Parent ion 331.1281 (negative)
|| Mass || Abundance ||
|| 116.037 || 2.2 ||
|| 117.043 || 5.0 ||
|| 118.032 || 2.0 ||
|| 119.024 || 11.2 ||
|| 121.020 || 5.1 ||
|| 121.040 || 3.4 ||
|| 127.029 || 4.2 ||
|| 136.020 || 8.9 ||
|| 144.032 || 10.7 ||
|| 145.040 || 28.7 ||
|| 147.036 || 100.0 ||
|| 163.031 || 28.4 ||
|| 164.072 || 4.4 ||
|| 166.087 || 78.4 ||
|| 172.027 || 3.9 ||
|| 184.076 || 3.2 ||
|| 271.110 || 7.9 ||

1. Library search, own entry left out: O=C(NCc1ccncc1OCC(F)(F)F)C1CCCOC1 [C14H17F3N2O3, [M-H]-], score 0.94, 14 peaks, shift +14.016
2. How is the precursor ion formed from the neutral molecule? [M-H]-
3. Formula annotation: C15H19F3N2O3
4. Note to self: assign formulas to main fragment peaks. 163.031 C8H4FN2O-; 145.040 C8H5N2O-; 144.032 C8H4N2O-; 136.020 C7H3FNO-; 119.024 C6H3N2O-
5. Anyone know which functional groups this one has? amide, pyridine, trifluoromethyl
6. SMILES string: CC1OCCCC1C(=O)NCc1ccncc1OCC(F)(F)F
7. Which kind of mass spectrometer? Bruker timsTOF Pro 2
8. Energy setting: 40 eV
9. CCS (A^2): 170.3
